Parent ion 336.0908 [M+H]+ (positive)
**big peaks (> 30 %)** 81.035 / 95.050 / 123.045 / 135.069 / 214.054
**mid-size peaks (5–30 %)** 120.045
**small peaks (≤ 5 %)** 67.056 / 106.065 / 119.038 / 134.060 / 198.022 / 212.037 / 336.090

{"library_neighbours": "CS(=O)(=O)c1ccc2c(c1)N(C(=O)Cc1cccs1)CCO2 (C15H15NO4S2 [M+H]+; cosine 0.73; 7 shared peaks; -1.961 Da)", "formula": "C16H17NO5S", "smiles": "c1cc2c(cc1S(C)(=O)=O)N(C(=O)CCc1ccoc1)CCO2", "instrument": "Bruker timsTOF Pro 2", "collision_energy": "20/40/60 eV combined", "ccs": "179.2"}
